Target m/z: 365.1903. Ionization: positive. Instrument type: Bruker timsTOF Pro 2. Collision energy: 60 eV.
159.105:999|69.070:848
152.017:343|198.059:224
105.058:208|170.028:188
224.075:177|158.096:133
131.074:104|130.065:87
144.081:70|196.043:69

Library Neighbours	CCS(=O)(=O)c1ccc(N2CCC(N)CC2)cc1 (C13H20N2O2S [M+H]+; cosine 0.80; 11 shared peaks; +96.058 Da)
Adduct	[M+H]+
Formula	C19H28N2O3S
Smiles	CCS(=O)(=O)c1ccc(N2CCC(NC(=O)C3CCCC3)CC2)cc1
